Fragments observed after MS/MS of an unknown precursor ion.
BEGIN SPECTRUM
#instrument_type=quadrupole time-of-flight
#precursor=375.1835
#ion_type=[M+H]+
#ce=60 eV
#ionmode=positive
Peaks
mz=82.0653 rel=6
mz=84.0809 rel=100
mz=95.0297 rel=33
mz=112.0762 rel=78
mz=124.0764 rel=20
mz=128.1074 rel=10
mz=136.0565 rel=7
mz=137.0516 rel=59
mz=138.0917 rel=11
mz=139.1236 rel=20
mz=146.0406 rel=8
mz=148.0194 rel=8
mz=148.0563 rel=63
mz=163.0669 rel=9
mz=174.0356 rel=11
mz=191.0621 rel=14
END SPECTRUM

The [M+H]+ assignment implies a neutral mass of 375.1835 - 1.0073 = 374.1762 Da.
The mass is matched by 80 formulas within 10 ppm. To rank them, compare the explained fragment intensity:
C19H23FN4O3 +2.2 ppm, 96%
C13H24FN8O2P +4.9 ppm, 96%
C12H23FN10OS +0.3 ppm, 94%
C17H28FN2O4P -2.3 ppm, 91%
Equal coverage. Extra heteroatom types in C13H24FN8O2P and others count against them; C19H23FN4O3 stands (+2.2 ppm, RDBE 10).
Peak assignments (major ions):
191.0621 C10H8FN2O+, loss of C9H16N2O2
174.0356 C10H5FNO+, loss of C9H19N3O2
139.1236 C8H15N2+, loss of C11H9FN2O3
137.0516 C7H6FN2+, loss of C12H18N2O3
112.0762 C6H10NO+, loss of C13H14FN3O2
95.0297 C6H4F+, loss of C13H20N4O3
84.0809 C5H10N+, loss of C14H14FN3O3; tetrahydropyridinium (piperidine type)
Give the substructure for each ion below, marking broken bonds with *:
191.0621 *CCc1nc(-c2ccc(F)cc2)no1
95.0297 *c1ccc(F)cc1
84.0809 *C1CCCN(*)C1
Output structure CCNC(=O)C1CCCN(C(=O)CCc2nc(-c3ccc(F)cc3)no2)C1, formula C19H23FN4O3.
